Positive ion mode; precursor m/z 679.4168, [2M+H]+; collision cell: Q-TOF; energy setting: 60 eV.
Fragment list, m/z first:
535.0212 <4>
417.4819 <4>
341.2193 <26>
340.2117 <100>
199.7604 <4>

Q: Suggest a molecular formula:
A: C19H25N5O
Q: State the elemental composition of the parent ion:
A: C38H51N10O2+
